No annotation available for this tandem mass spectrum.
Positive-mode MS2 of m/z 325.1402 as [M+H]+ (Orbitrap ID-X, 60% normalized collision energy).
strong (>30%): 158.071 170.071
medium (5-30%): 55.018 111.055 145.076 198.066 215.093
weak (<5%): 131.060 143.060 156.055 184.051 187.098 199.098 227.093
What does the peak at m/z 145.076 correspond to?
C9H9N2+
Which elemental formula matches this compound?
C16H16N6O2
Number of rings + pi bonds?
12
Functional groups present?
benzene ring, imidazole
Please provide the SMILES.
Cc1noc(CCN2CC(O)=C(c3nc4ccccc4[nH]3)C2=N)n1
